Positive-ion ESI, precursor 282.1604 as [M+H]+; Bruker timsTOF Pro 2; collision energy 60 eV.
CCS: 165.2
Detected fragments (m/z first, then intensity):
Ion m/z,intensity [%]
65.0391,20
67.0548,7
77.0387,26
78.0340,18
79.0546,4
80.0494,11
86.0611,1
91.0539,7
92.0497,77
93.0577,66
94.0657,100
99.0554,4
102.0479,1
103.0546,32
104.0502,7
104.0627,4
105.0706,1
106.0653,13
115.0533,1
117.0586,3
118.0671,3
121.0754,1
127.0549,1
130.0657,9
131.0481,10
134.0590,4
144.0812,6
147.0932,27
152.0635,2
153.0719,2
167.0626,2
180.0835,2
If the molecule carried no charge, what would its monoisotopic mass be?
281.1528
What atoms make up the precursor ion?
C17H20N3O+
Main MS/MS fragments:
94.0657 C6H8N+; 93.0577 C6H7N+; 92.0497 C6H6N+
Peak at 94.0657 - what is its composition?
C6H8N+
How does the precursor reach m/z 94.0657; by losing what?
C11H12N2O
Which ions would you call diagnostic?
91.0539 = benzyl/tropylium; 77.0387 = phenyl
Neutral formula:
C17H19N3O
How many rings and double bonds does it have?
10
Functional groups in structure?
lactam; tertiary amine; benzene ring; pyridine
Chemical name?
7-phenyl-1-[(pyridin-3-yl)methyl]-1,4-diazepan-5-one
Top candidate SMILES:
O=C1CC(c2ccccc2)N(Cc2cccnc2)CCN1
